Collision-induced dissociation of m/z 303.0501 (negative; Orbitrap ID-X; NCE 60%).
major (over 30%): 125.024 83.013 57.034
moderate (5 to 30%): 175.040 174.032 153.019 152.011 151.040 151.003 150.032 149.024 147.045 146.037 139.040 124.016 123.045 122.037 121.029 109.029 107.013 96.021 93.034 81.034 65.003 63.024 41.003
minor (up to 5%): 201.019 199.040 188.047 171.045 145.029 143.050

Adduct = [M-H]-
Neutral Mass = 304.0583
Precursor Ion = C15H11O7-
Fragments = 151.040 C8H7O3-, 151.003 C7H3O4-, 150.032 C8H6O3-, 125.024 C6H5O3-, 124.016 C6H4O3-, 123.045 C7H7O2-, 109.029 C6H5O2-, 107.013 C6H3O2-
Formula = C15H12O7
Rdbe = 10
Class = Flavonoids / Flavans
Np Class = Shikimates and Phenylpropanoids > Flavonoids
Groups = ketone, phenol, alcohol, benzene ring
Smiles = O=C1c2c(O)cc(O)cc2OC(c2ccc(O)c(O)c2)C1O
Name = Taxifolin
